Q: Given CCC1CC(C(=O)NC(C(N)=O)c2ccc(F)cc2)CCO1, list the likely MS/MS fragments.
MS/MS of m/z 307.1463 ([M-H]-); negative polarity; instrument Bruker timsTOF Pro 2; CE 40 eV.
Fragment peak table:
mz,intensity,formula
95.029,30,C6H4F-
111.068,29,C6H9NO-
121.064,11,C8H9O-
122.041,27,C7H5FN-
172.074,29,
206.099,84,C12H13FNO-
215.083,66,C12H11N2O2-
234.128,100,C14H17FNO-
